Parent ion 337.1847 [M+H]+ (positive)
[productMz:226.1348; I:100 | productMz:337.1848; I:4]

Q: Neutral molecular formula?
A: C17H22F2N4O
Q: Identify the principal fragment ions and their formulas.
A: 226.1348 C11H17FN3O+
Q: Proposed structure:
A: OCC(F)(F)CNCc1cn(C2CCCC2)nc1-c1ccccn1
Q: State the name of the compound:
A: 3-({[1-cyclopentyl-3-(pyridin-2-yl)-1H-pyrazol-4-yl]methyl}amino)-2,2-difluoropropan-1-ol
Q: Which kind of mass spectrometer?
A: Bruker timsTOF Pro 2
Q: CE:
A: 20 eV
Q: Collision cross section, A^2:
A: 180.2
